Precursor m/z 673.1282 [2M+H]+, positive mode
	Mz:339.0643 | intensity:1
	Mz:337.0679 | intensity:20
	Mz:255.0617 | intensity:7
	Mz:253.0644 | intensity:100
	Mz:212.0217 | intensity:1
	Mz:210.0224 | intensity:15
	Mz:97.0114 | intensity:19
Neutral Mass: 336.0602
Formula: C15H16N2O3S2
Smiles: CN(Cc1ccsc1)S(=O)(=O)c1ccc2c(c1)C(=O)NCC2
Instrument: Bruker timsTOF Pro 2
Collision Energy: 40 eV
Ccs: 239.6
